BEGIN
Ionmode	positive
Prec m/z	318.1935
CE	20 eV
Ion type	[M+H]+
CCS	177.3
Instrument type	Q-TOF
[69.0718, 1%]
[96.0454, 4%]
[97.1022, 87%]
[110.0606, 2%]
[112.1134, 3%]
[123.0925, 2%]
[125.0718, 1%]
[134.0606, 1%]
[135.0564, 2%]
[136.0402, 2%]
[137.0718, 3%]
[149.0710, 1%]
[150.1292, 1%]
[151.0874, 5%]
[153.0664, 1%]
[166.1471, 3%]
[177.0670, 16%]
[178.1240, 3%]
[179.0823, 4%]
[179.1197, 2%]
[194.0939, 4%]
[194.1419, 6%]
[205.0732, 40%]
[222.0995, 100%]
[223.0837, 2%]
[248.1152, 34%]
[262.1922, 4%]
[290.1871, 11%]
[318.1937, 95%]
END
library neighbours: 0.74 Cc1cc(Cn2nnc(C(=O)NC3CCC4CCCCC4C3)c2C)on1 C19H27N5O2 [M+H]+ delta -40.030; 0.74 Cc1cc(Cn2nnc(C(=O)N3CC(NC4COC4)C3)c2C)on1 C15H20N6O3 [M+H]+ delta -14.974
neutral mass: 317.1852
candidate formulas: C13H24FN5O3 (-0.3 ppm), C16H23N5O2 (+3.3 ppm), C13H27N5O2S (-7.3 ppm), C11H21F2N9 (-8.1 ppm), C21H23N3 (-9.4 ppm); 16 CHNOPSFCl formulas within 10 ppm
formula: C16H23N5O2
groups: amide; pyrrolidine
smiles: Cc1cc(Cn2nnc(C(=O)N3C(C)CCC3(C)C)c2C)on1
